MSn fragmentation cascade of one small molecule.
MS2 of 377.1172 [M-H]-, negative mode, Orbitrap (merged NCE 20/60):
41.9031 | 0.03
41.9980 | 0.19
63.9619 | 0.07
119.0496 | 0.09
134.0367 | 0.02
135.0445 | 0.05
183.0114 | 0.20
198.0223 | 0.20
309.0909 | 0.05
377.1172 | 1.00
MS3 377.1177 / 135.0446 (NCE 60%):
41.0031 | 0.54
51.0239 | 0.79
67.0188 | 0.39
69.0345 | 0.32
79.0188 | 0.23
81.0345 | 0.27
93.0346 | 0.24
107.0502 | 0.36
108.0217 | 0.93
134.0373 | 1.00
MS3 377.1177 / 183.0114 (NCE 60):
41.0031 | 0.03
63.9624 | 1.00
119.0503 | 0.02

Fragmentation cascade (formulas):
C18H21N2O5S-, minus C10H14N2O3S gives C8H7O2-
C18H21N2O5S-, minus C10H14N2O2 gives C8H7O3S-
formula: C18H22N2O5S
smiles: c12cc(S(=O)(=O)NC(=O)C3CCN(C(=O)C4CC4)CC3)ccc1OCC2
